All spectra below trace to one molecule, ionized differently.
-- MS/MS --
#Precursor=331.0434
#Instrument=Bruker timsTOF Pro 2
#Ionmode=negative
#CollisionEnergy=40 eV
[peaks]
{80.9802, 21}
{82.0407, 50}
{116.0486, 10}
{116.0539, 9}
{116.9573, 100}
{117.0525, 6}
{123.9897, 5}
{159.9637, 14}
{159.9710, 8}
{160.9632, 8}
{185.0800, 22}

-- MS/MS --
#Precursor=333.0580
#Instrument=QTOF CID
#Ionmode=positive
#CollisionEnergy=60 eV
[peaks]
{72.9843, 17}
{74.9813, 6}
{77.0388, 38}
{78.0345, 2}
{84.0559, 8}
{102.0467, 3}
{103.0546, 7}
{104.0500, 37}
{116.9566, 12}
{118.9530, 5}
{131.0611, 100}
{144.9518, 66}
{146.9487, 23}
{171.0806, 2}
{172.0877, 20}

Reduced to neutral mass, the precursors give 332.0507 from 331.0434 as [M-H]-; 332.0507 from 333.0580 as [M+H]+.
Which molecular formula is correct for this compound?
C15H13ClN4OS
Main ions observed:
from the [M-H]- precursor, 159.9637 C5H3ClNOS-, 116.9573 C4H2ClS-, 116.0486 C8H6N-, 82.0407 C3H4N3-, 80.9802 C4HS-
Write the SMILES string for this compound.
Cc1nc(C(NC(=O)c2ccc(Cl)s2)c2ccccc2)n[nH]1
